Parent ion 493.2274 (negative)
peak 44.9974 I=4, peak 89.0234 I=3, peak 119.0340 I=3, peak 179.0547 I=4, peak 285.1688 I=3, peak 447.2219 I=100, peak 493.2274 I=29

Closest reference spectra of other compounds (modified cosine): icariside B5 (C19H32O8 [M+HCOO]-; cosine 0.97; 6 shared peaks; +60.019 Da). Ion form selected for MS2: [M+HCOO]-. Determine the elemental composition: C21H36O10. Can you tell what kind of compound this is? Terpene glycosides. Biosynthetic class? Terpenoids / Sesquiterpenoids. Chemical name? Atractyloside A. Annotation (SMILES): CC(C)(OC1OC(CO)C(O)C(O)C1O)C1CCC(O)(CO)C2CC(=O)C(C)(O)C2C1. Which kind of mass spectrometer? Orbitrap ID-X. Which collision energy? 20% (normalized).
